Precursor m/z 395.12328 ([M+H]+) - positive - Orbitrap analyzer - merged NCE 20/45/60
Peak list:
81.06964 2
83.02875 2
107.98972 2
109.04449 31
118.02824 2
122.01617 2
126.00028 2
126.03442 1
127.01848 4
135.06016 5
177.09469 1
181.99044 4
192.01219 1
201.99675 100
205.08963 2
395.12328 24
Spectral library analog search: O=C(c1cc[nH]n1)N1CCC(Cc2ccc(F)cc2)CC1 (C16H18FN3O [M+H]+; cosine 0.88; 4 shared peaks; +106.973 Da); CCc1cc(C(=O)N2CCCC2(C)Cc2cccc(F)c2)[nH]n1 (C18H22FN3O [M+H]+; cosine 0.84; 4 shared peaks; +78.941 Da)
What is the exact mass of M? 394.1163
Candidate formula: C19H20F2N2O3S
Groups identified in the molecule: amide; sulfonamide; benzene ring; piperidine; aryl fluoride
Give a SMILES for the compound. NS(=O)(=O)c1cc(C(=O)N2CCCCC2Cc2ccc(F)cc2)ccc1F
